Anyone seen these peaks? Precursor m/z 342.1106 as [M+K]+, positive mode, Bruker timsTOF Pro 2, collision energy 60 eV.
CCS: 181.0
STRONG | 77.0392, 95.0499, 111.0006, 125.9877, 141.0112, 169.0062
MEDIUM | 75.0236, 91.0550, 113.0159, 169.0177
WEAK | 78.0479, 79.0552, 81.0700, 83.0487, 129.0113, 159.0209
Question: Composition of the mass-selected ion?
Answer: C17H21KNO4+
Question: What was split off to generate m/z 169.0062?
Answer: C8H15NO3
Question: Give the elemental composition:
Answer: C17H21NO4
Question: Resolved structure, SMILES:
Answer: c1cccc2c1C(CC(=O)N1CCCOC(C)(C)C1)OC2=O
